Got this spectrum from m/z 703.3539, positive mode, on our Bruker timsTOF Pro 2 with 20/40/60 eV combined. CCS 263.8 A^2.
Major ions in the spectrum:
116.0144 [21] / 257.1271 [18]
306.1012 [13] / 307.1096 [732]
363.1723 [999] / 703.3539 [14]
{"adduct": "[2M+Na]+", "formula": "C17H28N2O3S", "precursor_ion": "C34H56N4NaO6S2+", "smiles": "CCOc1cccc(C(C)NC(=O)NCCS(=O)C(C)(C)C)c1", "name": "1-[1-(3-ethoxyphenyl)ethyl]-3-[2-(2-methylpropane-2-sulfinyl)ethyl]urea"}
